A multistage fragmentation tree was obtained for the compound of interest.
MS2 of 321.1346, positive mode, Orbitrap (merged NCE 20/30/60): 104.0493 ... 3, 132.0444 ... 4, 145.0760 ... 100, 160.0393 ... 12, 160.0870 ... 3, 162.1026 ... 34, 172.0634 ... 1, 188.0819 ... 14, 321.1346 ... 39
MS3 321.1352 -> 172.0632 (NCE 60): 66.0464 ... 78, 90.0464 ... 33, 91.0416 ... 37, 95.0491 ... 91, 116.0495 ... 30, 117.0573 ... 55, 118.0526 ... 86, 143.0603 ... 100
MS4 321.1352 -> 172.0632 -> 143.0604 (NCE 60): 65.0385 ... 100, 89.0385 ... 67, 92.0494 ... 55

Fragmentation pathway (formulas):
C18H17N4O2+ -(C8H9N2O)-> C10H8N2O+ -(CHO)-> C9H7N2+
1. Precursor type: [M+H]+
2. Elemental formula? C18H16N4O2
3. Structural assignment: c12ccccc1nc(CNC(=O)Cc1noc3ccccc13)n2C
